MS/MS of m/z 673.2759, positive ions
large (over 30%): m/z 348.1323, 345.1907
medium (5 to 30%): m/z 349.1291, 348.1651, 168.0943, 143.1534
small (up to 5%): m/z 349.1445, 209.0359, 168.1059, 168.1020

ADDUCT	[2M+Na]+
NEUTRAL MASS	325.1426
FORMULA	C18H19N3O3
SMILES	c1ccccc1Oc1cccnc1C(=O)N1CCC(CC(N)=O)C1
INSTRUMENT	Bruker timsTOF Pro 2
COLLISION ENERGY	40 eV
CCS	255.5
